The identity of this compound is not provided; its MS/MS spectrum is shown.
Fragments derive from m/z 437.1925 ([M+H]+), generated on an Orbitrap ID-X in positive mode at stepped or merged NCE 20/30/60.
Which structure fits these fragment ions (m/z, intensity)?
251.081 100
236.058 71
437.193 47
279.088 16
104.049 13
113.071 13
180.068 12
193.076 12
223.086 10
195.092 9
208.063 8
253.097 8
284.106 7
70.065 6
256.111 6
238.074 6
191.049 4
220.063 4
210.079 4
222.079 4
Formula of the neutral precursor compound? C22H24N6O4
Putative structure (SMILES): CCOC(=O)N1CCN(C(=O)c2nnn(-c3ccccc3OC)c2-c2ccccn2)CC1
